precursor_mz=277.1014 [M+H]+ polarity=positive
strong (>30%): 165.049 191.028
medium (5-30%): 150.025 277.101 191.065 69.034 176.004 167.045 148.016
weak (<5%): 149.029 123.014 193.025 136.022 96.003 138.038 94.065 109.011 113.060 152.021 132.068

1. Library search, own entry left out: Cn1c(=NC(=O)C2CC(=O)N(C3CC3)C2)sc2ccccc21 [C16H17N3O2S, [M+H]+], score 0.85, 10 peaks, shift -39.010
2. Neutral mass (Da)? 276.0932
3. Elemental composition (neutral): C14H16N2O2S
4. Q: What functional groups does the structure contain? benzene ring, thiazole
5. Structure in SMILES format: CC1OCCC1C(=O)N=c1sc2ccccc2n1C
6. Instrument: Bruker timsTOF Pro 2
7. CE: 20/40/60 eV combined
8. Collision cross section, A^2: 158.3
